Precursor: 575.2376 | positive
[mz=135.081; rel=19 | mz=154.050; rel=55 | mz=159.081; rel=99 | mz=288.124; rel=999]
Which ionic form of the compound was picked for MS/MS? [2M+H]+
Monoisotopic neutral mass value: 287.1158
Which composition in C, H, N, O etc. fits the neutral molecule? C16H17NO4
What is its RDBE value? 9
Annotation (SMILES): C1(O)CC(c2cccc(OC)c2)N(C(=O)c2ccco2)C1
Instrument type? Bruker timsTOF Pro 2
Energy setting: 40 eV
Collision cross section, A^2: 229.1
